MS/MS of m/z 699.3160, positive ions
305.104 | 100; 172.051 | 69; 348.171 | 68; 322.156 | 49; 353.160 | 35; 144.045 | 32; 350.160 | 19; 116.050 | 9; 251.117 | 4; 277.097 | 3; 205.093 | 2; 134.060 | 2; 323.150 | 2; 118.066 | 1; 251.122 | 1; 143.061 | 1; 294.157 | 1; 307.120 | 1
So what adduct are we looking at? [2M+H]+. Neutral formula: C19H19N5O2. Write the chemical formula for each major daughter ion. 350.160 C19H20N5O2+; 305.104 C17H13N4O2+; 172.051 C9H6N3O+; 144.045 C9H6NO+; 116.050 C8H6N+. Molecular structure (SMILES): CCNC(=O)c1ccc(NC(=O)c2ccccc2-n2ccnn2)c(C)c1. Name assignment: N-ethyl-3-methyl-4-[2-(1H-1,2,3-triazol-1-yl)benzamido]benzamide. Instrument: Bruker timsTOF Pro 2. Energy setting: 40 eV. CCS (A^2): 253.9.
